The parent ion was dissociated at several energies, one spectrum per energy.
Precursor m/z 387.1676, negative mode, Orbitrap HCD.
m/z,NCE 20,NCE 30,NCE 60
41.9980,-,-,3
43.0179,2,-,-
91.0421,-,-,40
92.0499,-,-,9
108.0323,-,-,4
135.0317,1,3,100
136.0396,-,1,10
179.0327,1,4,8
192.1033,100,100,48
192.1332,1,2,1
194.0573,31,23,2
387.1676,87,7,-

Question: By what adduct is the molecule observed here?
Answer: [M-H]-
Question: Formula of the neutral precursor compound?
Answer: C19H24N4O5
Question: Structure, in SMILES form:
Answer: c1(C(=O)NCC(=O)Nc2ccc(C(=O)OCCCC)cc2)cn(C)nc1OC
